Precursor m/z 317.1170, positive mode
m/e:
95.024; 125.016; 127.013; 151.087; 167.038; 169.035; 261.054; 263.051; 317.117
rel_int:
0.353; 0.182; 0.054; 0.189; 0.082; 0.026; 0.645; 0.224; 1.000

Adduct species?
[M+H]+
Calculate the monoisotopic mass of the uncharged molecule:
316.1091
Formulas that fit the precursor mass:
C16H17ClN4O (+2.0 ppm), C12H21N4O2PS (-8.1 ppm), C9H22ClN4O4P (+9.5 ppm); 61 CHNOPSFCl formulas within 10 ppm
Molecular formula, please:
C16H17ClN4O
Determine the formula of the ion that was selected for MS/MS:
C16H18ClN4O+
For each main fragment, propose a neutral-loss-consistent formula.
261.054 C12H10ClN4O+; 167.038 C8H8ClN2+; 125.016 C7H6Cl+
Can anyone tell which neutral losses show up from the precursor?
C4H8 (butene) to 261.054
Structure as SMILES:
o1nc(Cc2ccccc2Cl)nc1-c1cnn(C(C)(C)C)c1
MS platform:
Bruker timsTOF Pro 2
Which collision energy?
20 eV
Collision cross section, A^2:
176.3
